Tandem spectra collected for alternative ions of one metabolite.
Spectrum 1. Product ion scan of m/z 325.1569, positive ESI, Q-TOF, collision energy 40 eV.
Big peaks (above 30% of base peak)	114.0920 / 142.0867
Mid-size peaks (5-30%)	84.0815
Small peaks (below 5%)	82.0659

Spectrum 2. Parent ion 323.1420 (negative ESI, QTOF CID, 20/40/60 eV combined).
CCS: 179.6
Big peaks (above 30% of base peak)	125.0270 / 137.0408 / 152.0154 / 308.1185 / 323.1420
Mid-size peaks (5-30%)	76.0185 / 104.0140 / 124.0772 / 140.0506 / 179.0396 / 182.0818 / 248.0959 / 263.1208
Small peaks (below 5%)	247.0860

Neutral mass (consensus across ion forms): 324.1496 from 325.1569 as [M+H]+, 324.1493 from 323.1420 as [M-H]-
What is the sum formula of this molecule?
C16H21FN2O4
Give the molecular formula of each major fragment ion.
from the [M+H]+ precursor, 142.0867 C7H12NO2+; 114.0920 C6H12NO+; 84.0815 C5H10N+; 82.0659 C5H8N+
Give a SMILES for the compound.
COC(=O)C1CCCN1CCC(=O)Nc1ccc(OC)c(F)c1
